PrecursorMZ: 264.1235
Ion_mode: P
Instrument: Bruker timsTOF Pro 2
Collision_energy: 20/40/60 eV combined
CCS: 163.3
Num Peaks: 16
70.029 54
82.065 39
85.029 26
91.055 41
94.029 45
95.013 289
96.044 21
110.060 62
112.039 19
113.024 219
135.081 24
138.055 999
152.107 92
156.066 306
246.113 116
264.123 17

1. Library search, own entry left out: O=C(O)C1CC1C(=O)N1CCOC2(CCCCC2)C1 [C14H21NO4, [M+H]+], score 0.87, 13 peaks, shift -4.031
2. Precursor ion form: [M+H]+
3. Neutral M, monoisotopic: 263.1158
4. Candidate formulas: C14H17NO4 (+1.8 ppm), C12H19F2NOS (+2.6 ppm), C9H17F4NO3 (+6.7 ppm), C7H14FN7O3 (+7.6 ppm); 14 CHNOPSFCl formulas within 10 ppm
5. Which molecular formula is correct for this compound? C14H17NO4
6. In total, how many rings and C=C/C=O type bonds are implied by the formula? 7
7. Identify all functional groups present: carboxylic acid, amide, benzene ring
8. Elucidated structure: Cc1ccccc1OCCNC(=O)C1CC1C(=O)O
